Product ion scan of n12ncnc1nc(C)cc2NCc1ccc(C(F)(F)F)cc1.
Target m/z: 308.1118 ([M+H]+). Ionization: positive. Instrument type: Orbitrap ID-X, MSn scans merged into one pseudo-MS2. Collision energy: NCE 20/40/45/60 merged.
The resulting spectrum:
strong (>30%): 109.0448 83.0292 308.1120
medium (5-30%): 159.0417 57.0135 139.0354 122.0586 63.0229 59.0292 99.0230
weak (<5%): 42.0339 89.0386 108.0431 147.0353 41.0261 119.0292 98.0153
